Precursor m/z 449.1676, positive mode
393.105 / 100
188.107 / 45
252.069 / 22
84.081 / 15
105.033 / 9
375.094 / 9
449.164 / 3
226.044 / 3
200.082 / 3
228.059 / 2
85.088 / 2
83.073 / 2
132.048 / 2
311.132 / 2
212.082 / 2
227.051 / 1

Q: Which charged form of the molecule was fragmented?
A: [M+H]+
Q: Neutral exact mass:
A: 448.1603
Q: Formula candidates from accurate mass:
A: C21H28N4O3S2 (+0.1 ppm), C13H25Cl2F3N10 (+2.3 ppm), C22H26F5O2P (+2.8 ppm), C19H25N6O5P (-4.6 ppm); 120 CHNOPSFCl formulas within 5 ppm
Q: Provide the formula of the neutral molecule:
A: C21H28N4O3S2
Q: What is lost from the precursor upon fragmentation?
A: C4H8 (butene) to 393.105
Q: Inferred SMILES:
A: CC(C)(C)n1nc2c(c1NC(=O)c1ccc(S(=O)(=O)N3CCCCC3)cc1)CSC2
Q: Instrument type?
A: Orbitrap ID-X, MSn scans merged into one pseudo-MS2
Q: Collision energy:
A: stepped or merged NCE 15/20/40/60
